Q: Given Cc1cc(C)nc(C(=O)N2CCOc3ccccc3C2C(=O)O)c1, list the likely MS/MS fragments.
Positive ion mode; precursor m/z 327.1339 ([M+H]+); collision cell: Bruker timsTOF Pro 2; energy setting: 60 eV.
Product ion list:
strong (>30%): 77.038 [C6H5+] 79.054 [C6H7+] 106.065 [C7H8N+]
medium (5-30%): 133.076 [C8H9N2+] 148.076 [C9H10NO+]
weak (<5%): 91.054 [C7H7+] 103.054 [C8H7+] 131.050 [C9H7O+]
Collision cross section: 174.8
